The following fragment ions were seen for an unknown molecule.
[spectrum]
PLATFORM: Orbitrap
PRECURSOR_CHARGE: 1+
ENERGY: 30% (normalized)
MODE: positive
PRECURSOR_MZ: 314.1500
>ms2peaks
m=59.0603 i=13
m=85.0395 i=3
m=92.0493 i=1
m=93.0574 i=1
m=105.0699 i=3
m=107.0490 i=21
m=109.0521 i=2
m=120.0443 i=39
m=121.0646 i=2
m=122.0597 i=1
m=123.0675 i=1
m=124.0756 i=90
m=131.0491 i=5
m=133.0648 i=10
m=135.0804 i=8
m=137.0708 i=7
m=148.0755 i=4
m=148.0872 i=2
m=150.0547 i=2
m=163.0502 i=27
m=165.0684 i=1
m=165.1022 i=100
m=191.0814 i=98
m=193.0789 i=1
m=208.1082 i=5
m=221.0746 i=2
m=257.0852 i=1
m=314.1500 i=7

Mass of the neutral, [M+H]+ basis: 314.1500 - 1.0073 = 313.1427 Da
Only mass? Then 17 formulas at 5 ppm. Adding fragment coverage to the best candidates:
C8H21FN7O3P -0.1 ppm, 76%
C17H19N3O3 +0.3 ppm, 99%
C10H19N9OS -1.9 ppm, 71%
C14H20FN3O4 -3.4 ppm, 99%
C11H20N7O2P +3.6 ppm, 99%
Coverage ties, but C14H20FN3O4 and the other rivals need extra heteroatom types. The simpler C17H19N3O3 is right (+0.3 ppm; RDBE 10).
Given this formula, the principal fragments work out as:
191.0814 C10H11N2O2+, loss of C7H9NO
165.1022 C9H13N2O+, loss of C8H7NO2
163.0502 C8H7N2O2+, loss of C9H13NO
137.0708 C7H9N2O+, loss of C10H11NO2
133.0648 C9H9O+, loss of C8H11N3O2
131.0491 C9H7O+, loss of C8H13N3O2
124.0756 C7H10NO+, loss of C10H10N2O2
120.0443 C7H6NO+, loss of C10H14N2O2
107.0490 C7H7O+, loss of C10H13N3O2
Cleaved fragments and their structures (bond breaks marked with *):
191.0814 *C(=O)NN=Cc1ccccc1OCC
165.1022 *NN=Cc1ccccc1OCC
163.0502 *NC(=O)Nc1ccc(OC)cc1
124.0756 *Nc1ccc(OC)cc1
The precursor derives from (2E)-2-(2-ethoxybenzylidene)-N-(4-methoxyphenyl)hydrazinecarboxamide (C17H19N3O3), SMILES c1cc(NC(=O)NN=Cc2ccccc2OCC)ccc1OC.
